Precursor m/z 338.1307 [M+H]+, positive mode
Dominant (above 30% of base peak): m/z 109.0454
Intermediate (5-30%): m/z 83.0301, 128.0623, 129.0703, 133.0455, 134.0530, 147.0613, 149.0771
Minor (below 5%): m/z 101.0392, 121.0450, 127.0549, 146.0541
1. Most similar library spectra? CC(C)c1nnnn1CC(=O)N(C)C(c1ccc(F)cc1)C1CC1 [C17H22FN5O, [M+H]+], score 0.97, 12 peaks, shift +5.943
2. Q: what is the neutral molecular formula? C19H16FN3O2
3. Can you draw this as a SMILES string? N#Cc1ccc(NC(=O)C(=O)N2CCC(c3cccc(F)c3)C2)cc1
4. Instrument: Bruker timsTOF Pro 2
5. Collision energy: 60 eV
6. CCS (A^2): 187.6
